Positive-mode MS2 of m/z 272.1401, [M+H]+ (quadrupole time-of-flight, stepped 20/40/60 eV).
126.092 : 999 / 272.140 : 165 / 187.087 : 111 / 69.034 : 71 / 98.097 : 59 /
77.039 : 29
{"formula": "C15H17N3O2", "fragments": "187.087 C11H11N2O+; 126.092 C7H12NO+; 98.097 C6H12N+; 69.034 C4H5O+", "groups": "lactam; benzene ring", "smiles": "CCC(c1nnc(-c2ccccc2)o1)N1CCCC1=O"}
